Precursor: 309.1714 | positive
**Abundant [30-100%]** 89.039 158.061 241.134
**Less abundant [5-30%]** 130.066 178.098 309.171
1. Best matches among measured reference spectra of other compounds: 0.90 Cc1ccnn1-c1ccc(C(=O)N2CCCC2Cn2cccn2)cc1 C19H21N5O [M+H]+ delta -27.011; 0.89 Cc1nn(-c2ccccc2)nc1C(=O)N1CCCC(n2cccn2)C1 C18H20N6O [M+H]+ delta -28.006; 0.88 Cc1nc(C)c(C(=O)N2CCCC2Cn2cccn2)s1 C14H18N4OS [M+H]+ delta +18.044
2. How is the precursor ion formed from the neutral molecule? [M+H]+
3. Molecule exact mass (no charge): 308.1637
4. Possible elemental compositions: C10H22ClFN8 (+0.4 ppm), C18H20N4O (+1.3 ppm), C10H24N6O3S (+3.5 ppm), C16H25N2O2P (-4.0 ppm), C17H24O5 (+5.7 ppm); 24 CHNOPSFCl formulas within 10 ppm
5. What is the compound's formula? C18H20N4O
6. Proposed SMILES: Cn1c(C(=O)N2CCCC2Cn2cccn2)cc2ccccc21
7. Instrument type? Bruker timsTOF Pro 2
8. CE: 20/40/60 eV combined
9. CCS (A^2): 175.8
